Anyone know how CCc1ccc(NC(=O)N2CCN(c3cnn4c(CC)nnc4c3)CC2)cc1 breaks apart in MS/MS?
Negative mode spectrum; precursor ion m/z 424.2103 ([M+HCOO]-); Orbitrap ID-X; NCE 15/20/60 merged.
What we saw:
mass/charge Int.
120.081 2
134.059 100
135.067 7
188.093 9
204.125 7
231.135 66
257.115 10
378.204 68
